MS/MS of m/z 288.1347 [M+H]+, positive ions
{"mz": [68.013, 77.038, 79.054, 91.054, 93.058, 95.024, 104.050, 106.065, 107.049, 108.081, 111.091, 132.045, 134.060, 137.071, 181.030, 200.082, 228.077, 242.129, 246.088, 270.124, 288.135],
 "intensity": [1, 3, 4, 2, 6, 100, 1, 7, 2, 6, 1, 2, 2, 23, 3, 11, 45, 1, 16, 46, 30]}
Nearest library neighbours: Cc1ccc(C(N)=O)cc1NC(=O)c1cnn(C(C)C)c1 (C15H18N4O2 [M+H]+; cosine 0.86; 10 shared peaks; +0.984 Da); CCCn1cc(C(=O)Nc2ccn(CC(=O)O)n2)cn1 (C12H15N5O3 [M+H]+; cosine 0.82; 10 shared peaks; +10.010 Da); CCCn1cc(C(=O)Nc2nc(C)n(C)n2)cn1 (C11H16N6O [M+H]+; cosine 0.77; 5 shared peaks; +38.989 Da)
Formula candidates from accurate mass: C7H19ClFN7O2 (+0.5 ppm), C15H17N3O3 (+1.5 ppm), C10H23FNO5P (-8.2 ppm), C9H22ClN3O5 (+9.1 ppm); 28 CHNOPSFCl formulas within 10 ppm
What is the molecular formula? C15H17N3O3
Determine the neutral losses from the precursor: H2O (water) to 270.124, C3H6 (propene) to 246.088
Title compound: 2-methyl-5-[1-(propan-2-yl)-1H-pyrazole-4-amido]benzoic acid
Assigned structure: c1(C(=O)O)cc(NC(=O)c2cnn(C(C)C)c2)ccc1C
Which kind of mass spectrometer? Bruker timsTOF Pro 2
CE: stepped 20/40/60 eV
CCS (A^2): 168.4
